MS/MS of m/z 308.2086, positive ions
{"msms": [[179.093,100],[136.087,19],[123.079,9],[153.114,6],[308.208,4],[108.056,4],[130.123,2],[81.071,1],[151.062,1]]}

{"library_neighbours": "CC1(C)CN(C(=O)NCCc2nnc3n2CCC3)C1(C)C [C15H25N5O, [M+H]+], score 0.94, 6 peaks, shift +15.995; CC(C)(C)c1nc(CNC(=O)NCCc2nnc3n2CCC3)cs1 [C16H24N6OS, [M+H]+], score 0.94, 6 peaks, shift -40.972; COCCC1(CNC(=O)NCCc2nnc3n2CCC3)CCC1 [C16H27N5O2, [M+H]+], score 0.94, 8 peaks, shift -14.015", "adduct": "[M+H]+", "neutral_mass": "307.2008", "candidate_formulas": "C15H25N5O2 (+1.6 ppm), C15H33NOS2 (+3.1 ppm), C10H26ClN9 (+4.4 ppm); 9 CHNOPSFCl formulas within 10 ppm", "formula": "C15H25N5O2", "rdbe": "6", "groups": "methoxy, urea", "smiles": "COCC1(CNC(=O)NCCc2nnc3n2CCC3)CCC1", "instrument": "Bruker timsTOF Pro 2", "collision_energy": "stepped 20/40/60 eV", "ccs": "180.4"}
